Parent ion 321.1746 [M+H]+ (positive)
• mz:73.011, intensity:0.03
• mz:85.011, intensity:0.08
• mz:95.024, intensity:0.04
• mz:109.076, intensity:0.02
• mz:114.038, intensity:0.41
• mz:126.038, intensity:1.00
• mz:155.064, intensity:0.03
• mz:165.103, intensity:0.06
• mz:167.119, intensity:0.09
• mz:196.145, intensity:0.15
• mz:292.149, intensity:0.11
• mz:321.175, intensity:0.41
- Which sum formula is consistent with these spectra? C16H24N4OS
- The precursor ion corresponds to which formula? C16H25N4OS+
- Translate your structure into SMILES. CCn1nccc1C1OCCC1CNCc1sc(C)nc1C
- Instrument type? Bruker timsTOF Pro 2
- CE: 20/40/60 eV combined
- CCS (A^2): 169.2
